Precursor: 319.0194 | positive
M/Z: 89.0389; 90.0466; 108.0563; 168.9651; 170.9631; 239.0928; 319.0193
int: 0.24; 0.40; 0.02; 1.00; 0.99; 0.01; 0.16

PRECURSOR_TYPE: [M+H]+
Neutral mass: 318.0116
Give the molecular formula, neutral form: C13H11BrN4O
What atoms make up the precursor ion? C13H12BrN4O+
How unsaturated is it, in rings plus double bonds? 10
Structure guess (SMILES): Cn1ncc2c(=O)n(Cc3ccccc3Br)cnc21
Instrument: Bruker timsTOF Pro 2
Collision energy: 20/40/60 eV combined
Collision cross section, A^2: 158.1
